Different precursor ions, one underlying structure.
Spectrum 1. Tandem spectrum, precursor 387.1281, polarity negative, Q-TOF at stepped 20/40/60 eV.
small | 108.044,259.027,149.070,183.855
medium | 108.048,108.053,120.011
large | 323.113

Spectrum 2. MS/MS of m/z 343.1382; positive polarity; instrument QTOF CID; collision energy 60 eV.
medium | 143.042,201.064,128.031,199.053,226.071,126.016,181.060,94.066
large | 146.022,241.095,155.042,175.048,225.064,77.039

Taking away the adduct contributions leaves 342.1299 from 387.1281 as [M+HCOO]-; 342.1309 from 343.1382 as [M+H]+.
Formula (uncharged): C15H17F3N4O2. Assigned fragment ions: from the [M+H]+ precursor, 241.095 C12H12F3N2+; 225.064 C11H8F3N2+; 175.048 C7H6F3N2+; 155.042 C7H5F2N2+; 146.022 C6H3F3N+. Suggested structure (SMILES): c1(CC2(O)CCCN(c3cccc(C(F)(F)F)n3)C2)nc(C)no1.
